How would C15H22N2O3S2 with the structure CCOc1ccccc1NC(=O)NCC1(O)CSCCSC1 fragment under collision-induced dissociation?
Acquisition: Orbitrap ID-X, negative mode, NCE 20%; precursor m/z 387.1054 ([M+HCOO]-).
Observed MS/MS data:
41.998:3[CNO-] 44.998:13 204.015:100 341.099:19[C15H21N2O3S2-]
